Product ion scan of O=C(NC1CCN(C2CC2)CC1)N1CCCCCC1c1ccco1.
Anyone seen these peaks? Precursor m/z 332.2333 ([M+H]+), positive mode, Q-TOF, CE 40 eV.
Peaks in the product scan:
70.065 13 C4H8N+
81.033 100 C5H5O+
81.070 12 C6H9+
96.081 21 C6H10N+
98.060 14 C5H8NO+
121.102 11 C9H13+
124.075 10 C7H10NO+
124.112 65 C8H14N+
147.081 17 C10H11O+
164.107 26 C10H14NO+
167.119 76 C9H15N2O+
192.102 35 C11H14NO2+
CCS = 179.7
